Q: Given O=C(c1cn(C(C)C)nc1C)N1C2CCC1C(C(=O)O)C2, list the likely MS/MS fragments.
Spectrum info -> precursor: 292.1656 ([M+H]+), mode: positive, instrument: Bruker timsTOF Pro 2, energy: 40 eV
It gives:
79.0550:4.0|80.0501:5.4|81.0706:2.8|109.0400:100.0|124.0763:21.1|142.0868:15.8|151.0872:20.1|250.1189:8.0
